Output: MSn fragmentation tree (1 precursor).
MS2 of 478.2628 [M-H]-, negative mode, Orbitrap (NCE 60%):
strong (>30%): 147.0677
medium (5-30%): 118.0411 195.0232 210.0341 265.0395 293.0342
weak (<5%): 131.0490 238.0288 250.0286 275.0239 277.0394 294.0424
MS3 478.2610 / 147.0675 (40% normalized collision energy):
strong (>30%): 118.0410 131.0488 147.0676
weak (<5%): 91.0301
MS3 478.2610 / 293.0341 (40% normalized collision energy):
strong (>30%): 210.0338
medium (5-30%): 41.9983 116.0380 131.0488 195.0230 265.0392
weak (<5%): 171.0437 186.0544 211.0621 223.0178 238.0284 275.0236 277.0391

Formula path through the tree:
C27H33FN5O2-, minus C20H26FNO2 gives C7H7N4-
FORMULA	C27H34FN5O2
SMILES	CN1C(=O)C(F)=CC2(C)C3CCC4(C)C(C(=O)NCc5nc6ncccc6[nH]5)CCC4C3CCC12
